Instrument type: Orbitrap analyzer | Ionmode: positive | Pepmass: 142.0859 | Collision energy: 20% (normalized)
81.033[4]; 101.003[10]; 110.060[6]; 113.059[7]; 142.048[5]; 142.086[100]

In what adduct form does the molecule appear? [M+H]+
Precursor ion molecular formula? C7H12NO2+
The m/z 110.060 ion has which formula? C6H8NO+
From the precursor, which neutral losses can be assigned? CH4O (methanol) to 110.060
Elemental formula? C7H11NO2
Ring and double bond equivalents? 3
Suggested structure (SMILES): COC(=O)C1=CCCNC1
Chemical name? Guvacoline
